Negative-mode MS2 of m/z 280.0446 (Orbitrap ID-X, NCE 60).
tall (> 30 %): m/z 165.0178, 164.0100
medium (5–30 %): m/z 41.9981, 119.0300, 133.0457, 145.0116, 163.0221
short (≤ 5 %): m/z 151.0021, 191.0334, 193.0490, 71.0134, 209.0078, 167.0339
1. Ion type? [M-H]-
2. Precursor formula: C13H11FNO3S-
3. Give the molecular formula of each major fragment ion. 165.0178 C9H6FS-; 164.0100 C9H5FS-; 145.0116 C9H5S-; 41.9981 CNO-
4. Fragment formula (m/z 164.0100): C9H5FS-
5. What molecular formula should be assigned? C13H12FNO3S
6. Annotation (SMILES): Cc1c(C(=O)NC(C)C(=O)O)sc2ccc(F)cc12
